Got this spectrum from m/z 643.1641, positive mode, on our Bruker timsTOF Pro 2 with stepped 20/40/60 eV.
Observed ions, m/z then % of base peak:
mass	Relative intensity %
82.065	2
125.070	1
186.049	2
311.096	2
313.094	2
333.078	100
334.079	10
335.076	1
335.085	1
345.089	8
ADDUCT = [2M+Na]+
FORMULA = C15H16ClFN2O2
PRECURSOR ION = C30H32Cl2F2N4NaO4+
SMILES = O=C1NCCCC1C(=O)NC1CC1c1ccc(Cl)c(F)c1
NAME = N-[(1R,2S)-2-(4-chloro-3-fluorophenyl)cyclopropyl]-2-oxopiperidine-3-carboxamide
